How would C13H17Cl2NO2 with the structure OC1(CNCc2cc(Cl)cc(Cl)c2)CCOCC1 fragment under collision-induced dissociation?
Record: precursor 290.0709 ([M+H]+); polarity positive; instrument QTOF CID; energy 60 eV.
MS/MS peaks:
strong (>30%): 123.0000 [C7H4Cl+] 158.9766 [C7H5Cl2+]
medium (5-30%): 89.0391 [C7H5+] 99.0001 124.0074 [C7H5Cl+] 132.9611
weak (<5%): 72.9844
